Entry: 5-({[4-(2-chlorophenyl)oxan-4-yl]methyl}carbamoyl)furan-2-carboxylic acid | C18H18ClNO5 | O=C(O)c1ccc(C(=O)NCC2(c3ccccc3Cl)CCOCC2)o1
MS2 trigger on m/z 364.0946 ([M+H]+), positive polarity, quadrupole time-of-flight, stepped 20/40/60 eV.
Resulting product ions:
mz <- c(95.0134, 125.0159, 127.0548, 128.0628, 129.0702, 130.0779, 139.0033, 141.0706, 156.0297, 156.0942, 163.0316, 165.0474, 168.0299, 191.0631, 209.0738, 364.0952)
intensity <- c(10, 80, 7, 11, 10, 7, 100, 5, 33, 6, 16, 9, 30, 14, 10, 57)
ion <- c("C5H3O2+", "C7H6Cl+", "C10H7+", "C10H8+", "C10H9+", "C10H10+", "C6H3O4+", "C11H9+", "C6H6NO4+", "C12H12+", "C10H8Cl+", "C10H10Cl+", "C7H6NO4+", "C12H12Cl+", "C12H14ClO+", "C18H19ClNO5+")
Ion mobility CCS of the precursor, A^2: 178.3
